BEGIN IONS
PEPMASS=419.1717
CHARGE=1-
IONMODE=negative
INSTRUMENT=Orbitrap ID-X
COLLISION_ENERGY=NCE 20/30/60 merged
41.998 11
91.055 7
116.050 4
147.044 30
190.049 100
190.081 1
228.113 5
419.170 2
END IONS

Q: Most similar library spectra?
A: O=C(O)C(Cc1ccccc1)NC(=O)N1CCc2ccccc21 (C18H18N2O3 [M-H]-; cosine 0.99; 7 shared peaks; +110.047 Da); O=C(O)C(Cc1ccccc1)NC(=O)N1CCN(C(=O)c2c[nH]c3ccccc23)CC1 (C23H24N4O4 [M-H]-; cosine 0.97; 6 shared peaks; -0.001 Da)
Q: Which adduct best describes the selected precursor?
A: [M-H]-
Q: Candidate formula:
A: C23H24N4O4
Q: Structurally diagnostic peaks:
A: 41.998 = cyanate
Q: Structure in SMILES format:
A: O=C(O)C(Cc1ccccc1)NC(=O)N1CCN(C(=O)c2cc3ccccc3[nH]2)CC1
